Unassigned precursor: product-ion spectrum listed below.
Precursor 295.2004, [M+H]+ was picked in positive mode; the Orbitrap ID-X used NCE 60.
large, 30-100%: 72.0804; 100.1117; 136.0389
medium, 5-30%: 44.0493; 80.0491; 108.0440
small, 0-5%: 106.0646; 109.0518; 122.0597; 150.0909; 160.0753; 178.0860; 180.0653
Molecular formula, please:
C16H26N2O3
Annotated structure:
CCCOc1cc(N)ccc1C(=O)OCCN(CC)CC
Identify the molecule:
Propoxycaine
